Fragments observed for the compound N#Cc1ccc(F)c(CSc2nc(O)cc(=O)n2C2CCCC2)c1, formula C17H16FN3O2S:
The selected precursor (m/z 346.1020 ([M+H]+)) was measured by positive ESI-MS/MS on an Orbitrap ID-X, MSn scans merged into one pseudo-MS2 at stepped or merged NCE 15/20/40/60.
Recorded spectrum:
masses = { 134.0398,278.0394,107.0290,57.0135,81.0134,83.0291,210.0496,108.0243 };
heights = { 100,50,39,14,6,5,4,3 };
annotation = ["C8H5FN+","C12H9FN3O2S+","C7H4F+","","","","",""]
